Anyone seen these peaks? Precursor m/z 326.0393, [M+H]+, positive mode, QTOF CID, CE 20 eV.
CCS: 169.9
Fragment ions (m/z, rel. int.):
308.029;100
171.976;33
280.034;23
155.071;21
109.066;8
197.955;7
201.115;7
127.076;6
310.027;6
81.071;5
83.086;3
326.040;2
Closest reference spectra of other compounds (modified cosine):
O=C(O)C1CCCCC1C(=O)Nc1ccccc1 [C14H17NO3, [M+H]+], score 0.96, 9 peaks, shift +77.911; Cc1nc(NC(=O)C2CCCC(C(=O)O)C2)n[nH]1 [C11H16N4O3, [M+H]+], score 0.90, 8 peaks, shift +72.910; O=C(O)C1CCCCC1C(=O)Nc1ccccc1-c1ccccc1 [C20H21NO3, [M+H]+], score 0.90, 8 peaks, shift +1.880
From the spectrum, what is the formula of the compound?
C14H16BrNO3
Determine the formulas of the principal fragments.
308.029 C14H15BrNO2+, 280.034 C13H15BrNO+, 201.115 C13H15NO+, 197.955 C7H5BrNO+, 171.976 C6H7BrN+, 155.071 C8H11O3+, 127.076 C7H11O2+, 109.066 C7H9O+
From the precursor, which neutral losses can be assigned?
H2O (water) to 308.029; CH2O2 (formic acid (or H2O + CO)) to 280.034
Detected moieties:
carboxylic acid, amide, benzene ring, aryl bromide
Proper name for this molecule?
2-[(4-bromophenyl)carbamoyl]cyclohexane-1-carboxylic acid
Structure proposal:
O=C(O)C1CCCCC1C(=O)Nc1ccc(Br)cc1
